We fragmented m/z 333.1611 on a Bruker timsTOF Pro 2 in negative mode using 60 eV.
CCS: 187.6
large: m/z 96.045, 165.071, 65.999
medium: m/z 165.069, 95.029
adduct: [M-H]-
neutral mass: 334.1681
formula: C21H22N2O2
fragments: 165.071 C13H9-, 165.069 C8H9N2O2-, 96.045 C5H6NO-
smiles: Cc1noc(C)c1C(=O)NCCC(c1ccccc1)c1ccccc1
